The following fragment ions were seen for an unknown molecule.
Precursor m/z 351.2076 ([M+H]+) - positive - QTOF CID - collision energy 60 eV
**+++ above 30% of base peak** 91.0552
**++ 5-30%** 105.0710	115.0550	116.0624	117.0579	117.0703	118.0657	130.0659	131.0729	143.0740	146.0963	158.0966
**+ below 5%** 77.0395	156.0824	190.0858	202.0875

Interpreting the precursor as [M+H]+ gives M = 351.2076 - 1.0073, i.e. 350.2003 Da.
My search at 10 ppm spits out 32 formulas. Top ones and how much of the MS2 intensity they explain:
C15H26N8S +0.6 ppm, 100%
C22H26N2O2 +2.6 ppm, 100%
C17H27ClN6 +5.0 ppm, 100%
No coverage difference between C22H26N2O2 and C15H26N8S was observed; formula = C22H26N2O2 (+2.6 ppm, RDBE 11).
Explained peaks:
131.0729 C9H9N+, loss of C13H18NO2
130.0659 C9H8N+, loss of C13H19NO2
116.0624 C9H8+, loss of C13H19N2O2
115.0550 C9H7+, loss of C13H20N2O2
91.0552 C7H7+, loss of C15H20N2O2; benzyl/tropylium
Observed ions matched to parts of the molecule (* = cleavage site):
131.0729 *c1cccc2c1CCN(*)C2
130.0659 *c1cccc2c1CCN(*)C2
116.0624 *CC(*)Cc1ccccc1
115.0550 *CC(*)Cc1ccccc1
ID: CC(Cc1ccccc1)CN1CCc2c(cccc2N2CCOC2=O)C1  FORMULA: C22H26N2O2
